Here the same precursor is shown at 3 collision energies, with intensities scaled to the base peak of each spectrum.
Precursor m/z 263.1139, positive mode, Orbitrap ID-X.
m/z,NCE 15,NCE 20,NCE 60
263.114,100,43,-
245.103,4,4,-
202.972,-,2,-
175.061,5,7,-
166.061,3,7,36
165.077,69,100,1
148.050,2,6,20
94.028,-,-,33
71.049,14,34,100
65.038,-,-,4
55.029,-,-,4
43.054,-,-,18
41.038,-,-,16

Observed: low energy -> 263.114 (C12H15N4O3+) base peak; high energy -> 71.049 (C4H7O+) base peak.
- Which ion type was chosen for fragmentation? [M+H]+
- What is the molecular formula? C12H14N4O3
- Which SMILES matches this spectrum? O=C(NCc1nc(-c2ccco2)n[nH]1)C1CCCO1
